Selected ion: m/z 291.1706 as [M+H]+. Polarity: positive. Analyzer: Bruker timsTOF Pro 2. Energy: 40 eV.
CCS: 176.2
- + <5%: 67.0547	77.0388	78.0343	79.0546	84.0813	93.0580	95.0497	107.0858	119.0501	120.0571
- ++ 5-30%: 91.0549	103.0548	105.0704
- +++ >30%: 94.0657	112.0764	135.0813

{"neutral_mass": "290.1630", "diagnostic_ions": "91.0549 = benzyl/tropylium, 77.0388 = phenyl", "formula": "C16H22N2O3", "groups": "amide, methoxy, secondary amine, benzene ring, pyrrolidine", "smiles": "COCc1ccc(CNC(=O)C2CC3OCCC3N2)cc1"}
